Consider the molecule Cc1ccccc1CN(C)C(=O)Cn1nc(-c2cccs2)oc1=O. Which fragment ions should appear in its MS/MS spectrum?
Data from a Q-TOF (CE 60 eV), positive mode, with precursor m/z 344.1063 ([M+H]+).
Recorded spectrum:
77.039 19 C6H5+
79.055 17 C6H7+
103.055 17 C8H7+
105.070 100 C8H9+
